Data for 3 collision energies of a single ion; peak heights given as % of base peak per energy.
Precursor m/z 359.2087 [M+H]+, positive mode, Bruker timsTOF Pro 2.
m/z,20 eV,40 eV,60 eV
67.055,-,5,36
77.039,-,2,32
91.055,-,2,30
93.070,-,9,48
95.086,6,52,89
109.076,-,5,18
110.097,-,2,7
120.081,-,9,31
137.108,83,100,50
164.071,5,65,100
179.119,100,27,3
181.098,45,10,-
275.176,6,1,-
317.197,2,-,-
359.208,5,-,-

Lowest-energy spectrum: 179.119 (C10H15N2O+) on top. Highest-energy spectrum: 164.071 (C9H10NO2+) on top.
Formula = C19H26N4O3
Smiles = Cc1nc(C2(NC(=O)c3noc4c3CCCCC4)CCCCCC2)no1
Name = N-[1-(5-methyl-1,2,4-oxadiazol-3-yl)cycloheptyl]-4H,5H,6H,7H,8H-cyclohepta[d][1,2]oxazole-3-carboxamide
